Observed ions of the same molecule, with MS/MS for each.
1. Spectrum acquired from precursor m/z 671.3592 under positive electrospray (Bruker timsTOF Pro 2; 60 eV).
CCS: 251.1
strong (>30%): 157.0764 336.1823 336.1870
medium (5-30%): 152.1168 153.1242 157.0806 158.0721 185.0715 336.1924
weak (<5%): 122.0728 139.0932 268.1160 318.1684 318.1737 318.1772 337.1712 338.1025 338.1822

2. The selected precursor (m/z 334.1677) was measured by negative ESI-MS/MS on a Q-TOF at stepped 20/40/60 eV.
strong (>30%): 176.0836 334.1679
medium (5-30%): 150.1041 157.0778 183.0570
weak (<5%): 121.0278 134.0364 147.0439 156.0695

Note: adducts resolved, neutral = 335.1760 from 671.3592 as [2M+H]+; 335.1750 from 334.1677 as [M-H]-.
FORMULA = C19H21N5O
FRAGMENTS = from the [M-H]- precursor, 183.0570 C11H7N2O-; 176.0836 C9H10N3O-; 157.0778 C10H9N2-; 150.1041 C8H12N3-; 147.0439 C7H5N3O-
NAME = N-(5-cyclopentyl-1H-pyrazol-3-yl)-2-[4-(1H-pyrazol-1-yl)phenyl]acetamide
SMILES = O=C(Cc1ccc(-n2cccn2)cc1)Nc1cc(C2CCCC2)[nH]n1
